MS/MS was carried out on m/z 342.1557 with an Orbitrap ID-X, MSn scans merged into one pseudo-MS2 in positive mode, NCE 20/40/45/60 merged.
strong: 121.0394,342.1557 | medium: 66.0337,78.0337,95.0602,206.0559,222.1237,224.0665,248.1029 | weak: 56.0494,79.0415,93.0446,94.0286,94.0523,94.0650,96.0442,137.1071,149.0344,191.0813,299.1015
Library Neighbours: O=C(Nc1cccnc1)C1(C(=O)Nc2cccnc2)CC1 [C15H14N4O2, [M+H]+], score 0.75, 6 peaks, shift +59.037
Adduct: [M+H]+
Formula: C17H19N5O3
Fragments: 248.1029 C12H14N3O3+; 206.0559 C9H8N3O3+; 121.0394 C6H5N2O+
Smiles: CCCn1c(C(=O)Nc2cccnc2)cc2c(=O)n(C)c(=O)n(C)c21
